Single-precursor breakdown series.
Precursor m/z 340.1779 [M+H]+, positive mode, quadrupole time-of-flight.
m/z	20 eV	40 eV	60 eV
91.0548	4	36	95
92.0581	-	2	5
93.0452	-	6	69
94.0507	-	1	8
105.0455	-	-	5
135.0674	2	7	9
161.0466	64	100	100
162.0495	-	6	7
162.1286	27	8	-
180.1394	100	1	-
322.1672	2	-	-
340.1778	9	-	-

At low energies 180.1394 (C11H18NO+) dominates the spectrum; 161.0466 (C7H5N4O+) does so at high energies.
Best-fit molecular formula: C18H21N5O2
Output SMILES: CC(C)(O)CN(Cc1ccccc1)C(=O)Nc1nnc2ccccn12
